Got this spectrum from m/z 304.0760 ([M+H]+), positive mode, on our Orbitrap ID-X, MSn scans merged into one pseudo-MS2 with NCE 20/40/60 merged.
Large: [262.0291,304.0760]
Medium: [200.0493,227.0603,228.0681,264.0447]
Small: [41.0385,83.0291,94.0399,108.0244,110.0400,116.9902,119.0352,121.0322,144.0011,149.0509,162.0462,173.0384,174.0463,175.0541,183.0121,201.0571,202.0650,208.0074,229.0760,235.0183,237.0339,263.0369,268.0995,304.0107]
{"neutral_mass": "303.0687", "precursor_ion": "C14H12ClFN5+", "fragments": "268.0995 C14H11FN5+; 264.0447 C11H8ClFN5+; 262.0291 C11H6ClFN5+; 228.0681 C11H7FN5+; 227.0603 C11H6FN5+; 41.0385 C3H5+", "neutral_losses": "ClH (hydrogen chloride) to 268.0995", "formula": "C14H11ClFN5", "rdbe": "11", "groups": "aniline nitrogen; benzene ring; imidazole; pyrimidine; aryl fluoride; aryl chloride", "smiles": "Fc1ccc(Nc2ncnc3c2ncn3C2CC2)cc1Cl"}
